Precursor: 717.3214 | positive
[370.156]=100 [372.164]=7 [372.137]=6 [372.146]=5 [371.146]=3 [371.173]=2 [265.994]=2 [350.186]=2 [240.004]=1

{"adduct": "[2M+Na]+", "formula": "C18H25N3O2S", "instrument": "Bruker timsTOF Pro 2", "collision_energy": "40 eV", "ccs": "266.6"}
